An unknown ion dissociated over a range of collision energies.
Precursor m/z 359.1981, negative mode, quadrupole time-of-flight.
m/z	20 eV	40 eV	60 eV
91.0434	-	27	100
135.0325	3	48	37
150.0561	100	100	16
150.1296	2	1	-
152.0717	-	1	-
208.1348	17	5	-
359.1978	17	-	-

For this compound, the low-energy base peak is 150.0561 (C8H8NO2-) and the high-energy base peak is 91.0434 (C6H5N-).
Question: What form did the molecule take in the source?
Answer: [M-H]-
Question: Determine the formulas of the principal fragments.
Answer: 208.1348 C12H18NO2-; 150.0561 C8H8NO2-; 135.0325 C7H5NO2-; 91.0434 C6H5N-
Question: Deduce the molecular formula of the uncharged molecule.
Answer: C20H28N2O4
Question: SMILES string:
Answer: COC(=O)c1cccc(NC(=O)C2(CC(=O)NC(C)(C)C)CCCC2)c1
Question: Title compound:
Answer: methyl 3-{1-[(tert-butylcarbamoyl)methyl]cyclopentaneamido}benzoate
